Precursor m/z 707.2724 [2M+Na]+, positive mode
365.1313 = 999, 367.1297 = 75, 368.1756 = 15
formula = C16H23FN2O3S
instrument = Bruker timsTOF Pro 2
collision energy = 40 eV
ccs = 252.4
